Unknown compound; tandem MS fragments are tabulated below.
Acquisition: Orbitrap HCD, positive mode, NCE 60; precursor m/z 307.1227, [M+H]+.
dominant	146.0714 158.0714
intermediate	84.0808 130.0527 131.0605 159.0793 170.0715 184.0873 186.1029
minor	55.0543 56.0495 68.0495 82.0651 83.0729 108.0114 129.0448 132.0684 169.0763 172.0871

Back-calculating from [M+H]+, 307.1227 - 1.0073 yields a neutral mass of 306.1154 Da.
21 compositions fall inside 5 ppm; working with C14H18N4O2S (+1.2 ppm; RDBE 8).
Annotated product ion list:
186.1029 C11H12N3+, loss of C3H7NO2S
158.0714 C9H8N3+, loss of C5H11NO2S
146.0714 C8H8N3+, loss of C6H11NO2S
130.0527 C8H6N2+, loss of C6H13N2O2S
84.0808 C5H10N+, loss of C9H9N3O2S
So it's CS(=O)(=O)N1CCC(CNc2ncnc3ccccc23)C1, which fits C14H18N4O2S.
